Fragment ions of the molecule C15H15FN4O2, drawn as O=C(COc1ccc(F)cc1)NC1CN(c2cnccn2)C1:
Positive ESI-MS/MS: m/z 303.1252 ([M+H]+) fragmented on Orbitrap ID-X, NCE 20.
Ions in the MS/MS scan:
303.1252 100 C15H16FN4O2+
134.0708 44 C7H8N3+
133.0630 15 C7H7N3+
192.1002 4 C9H12N4O+
108.0552 4 C5H6N3+
150.0895 2 C7H10N4+
